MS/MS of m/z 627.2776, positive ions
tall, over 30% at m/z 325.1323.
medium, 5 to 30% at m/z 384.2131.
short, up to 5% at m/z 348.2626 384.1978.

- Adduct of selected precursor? [2M+Na]+
- Formula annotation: C17H19FN2O2
- Which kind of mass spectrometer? Bruker timsTOF Pro 2
- CE: 20 eV
- CCS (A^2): 247.6
